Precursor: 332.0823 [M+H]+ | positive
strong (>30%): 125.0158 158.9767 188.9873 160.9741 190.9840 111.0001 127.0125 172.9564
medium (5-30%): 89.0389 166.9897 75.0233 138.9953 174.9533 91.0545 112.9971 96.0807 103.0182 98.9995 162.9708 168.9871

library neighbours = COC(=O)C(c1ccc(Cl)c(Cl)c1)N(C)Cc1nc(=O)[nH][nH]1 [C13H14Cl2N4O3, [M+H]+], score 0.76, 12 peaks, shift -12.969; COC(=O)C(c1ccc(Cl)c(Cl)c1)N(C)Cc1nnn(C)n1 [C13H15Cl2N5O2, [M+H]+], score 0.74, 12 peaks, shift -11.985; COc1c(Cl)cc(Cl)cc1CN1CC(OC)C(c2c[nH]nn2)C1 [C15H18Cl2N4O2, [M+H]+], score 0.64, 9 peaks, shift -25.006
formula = C15H19Cl2NO3
diagnostic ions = 125.0158 = chlorobenzyl; 91.0545 = benzyl/tropylium
smiles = COC(=O)C(c1cccc(Cl)c1Cl)N1CCC(CO)CC1
instrument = Bruker timsTOF Pro 2
collision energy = 60 eV
ccs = 171.3
